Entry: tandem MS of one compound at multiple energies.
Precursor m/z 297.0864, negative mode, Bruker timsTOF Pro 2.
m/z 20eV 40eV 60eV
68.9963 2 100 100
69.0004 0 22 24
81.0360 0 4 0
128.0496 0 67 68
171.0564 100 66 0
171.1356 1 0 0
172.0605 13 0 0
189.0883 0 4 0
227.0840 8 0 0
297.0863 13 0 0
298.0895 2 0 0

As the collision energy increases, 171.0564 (C10H7N2O-) gives way to 68.9963 (CF3-) as the dominant ion.
Adduct	[M-H]-
Formula	C14H13F3N2O2
Smiles	O=C(NCCC(O)C(F)(F)F)c1ccnc2ccccc12
